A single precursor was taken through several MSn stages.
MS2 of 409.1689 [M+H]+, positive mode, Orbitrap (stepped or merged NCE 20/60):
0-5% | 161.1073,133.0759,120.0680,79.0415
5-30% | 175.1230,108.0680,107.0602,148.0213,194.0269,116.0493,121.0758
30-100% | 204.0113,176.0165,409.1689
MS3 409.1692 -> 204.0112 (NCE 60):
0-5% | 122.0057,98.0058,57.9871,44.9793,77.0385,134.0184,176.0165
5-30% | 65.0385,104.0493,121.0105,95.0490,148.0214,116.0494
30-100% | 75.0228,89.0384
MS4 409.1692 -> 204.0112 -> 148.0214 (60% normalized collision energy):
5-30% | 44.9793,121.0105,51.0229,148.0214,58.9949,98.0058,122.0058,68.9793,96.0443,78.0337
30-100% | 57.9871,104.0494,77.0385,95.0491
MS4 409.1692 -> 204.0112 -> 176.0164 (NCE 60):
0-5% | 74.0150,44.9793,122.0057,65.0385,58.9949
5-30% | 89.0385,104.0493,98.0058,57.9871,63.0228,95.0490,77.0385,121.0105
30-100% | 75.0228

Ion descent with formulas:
C22H25N4O2S+ -(C12H19N3)-> C10H6NO2S+ -(C2O2)-> C8H6NS+
C22H25N4O2S+ -(C12H19N3)-> C10H6NO2S+ -(CO)-> C9H6NOS+
FORMULA: C22H24N4O2S
SMILES: O(c1cccc(C(=O)N(C)CC2CCN(c3ccncc3)CC2)c1)c1nccs1
